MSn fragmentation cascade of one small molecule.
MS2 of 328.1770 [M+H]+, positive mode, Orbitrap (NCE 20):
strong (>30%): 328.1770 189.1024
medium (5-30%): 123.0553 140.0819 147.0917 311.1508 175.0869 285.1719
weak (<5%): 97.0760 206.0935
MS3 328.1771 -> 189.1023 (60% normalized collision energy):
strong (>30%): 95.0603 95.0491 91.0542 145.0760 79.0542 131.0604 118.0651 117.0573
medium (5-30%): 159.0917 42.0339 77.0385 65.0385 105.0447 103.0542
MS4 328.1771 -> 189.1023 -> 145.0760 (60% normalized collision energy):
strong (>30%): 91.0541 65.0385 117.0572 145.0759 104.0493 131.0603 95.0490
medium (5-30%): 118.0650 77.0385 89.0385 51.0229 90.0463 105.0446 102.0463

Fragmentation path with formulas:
C17H22N5O2+ -(C6H9N3O)-> C11H13N2O+ -(C2H4O)-> C9H9N2+
Formula: C17H21N5O2
Smiles: Cn1nccc1C12CCC(C1)C2C(=O)NCCc1cnc(=O)[nH]c1
